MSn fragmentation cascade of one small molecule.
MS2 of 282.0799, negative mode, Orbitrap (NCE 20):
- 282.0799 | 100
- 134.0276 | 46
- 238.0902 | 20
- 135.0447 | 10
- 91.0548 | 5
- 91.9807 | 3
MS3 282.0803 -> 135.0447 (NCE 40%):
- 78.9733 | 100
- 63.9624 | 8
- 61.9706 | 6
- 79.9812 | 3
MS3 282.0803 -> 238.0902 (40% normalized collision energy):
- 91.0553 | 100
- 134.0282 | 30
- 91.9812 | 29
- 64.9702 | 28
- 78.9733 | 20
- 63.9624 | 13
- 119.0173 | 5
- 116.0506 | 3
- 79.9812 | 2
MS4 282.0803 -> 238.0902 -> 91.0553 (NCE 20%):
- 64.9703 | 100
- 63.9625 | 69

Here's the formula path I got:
C13H16NO4S- -(C5H9NO2S)-> C8H7O2-
C13H16NO4S- -(CO2)-> C12H16NO2S- -(C5H9NO2S)-> C7H7-
{"adduct": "[M-H]-", "formula": "C13H17NO4S", "smiles": "O=C(O)c1cccc(CCNS(=O)(=O)CC2CC2)c1"}
